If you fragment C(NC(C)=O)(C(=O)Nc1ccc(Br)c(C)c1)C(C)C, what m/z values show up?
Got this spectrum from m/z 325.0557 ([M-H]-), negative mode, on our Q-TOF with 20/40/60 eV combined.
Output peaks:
'78.920': 90 Br-
'140.072': 8 C7H10NO2-
'183.977': 64 C7H7BrN-
'283.045': 100 C12H16BrN2O-
'325.058': 27 C14H18BrN2O2-
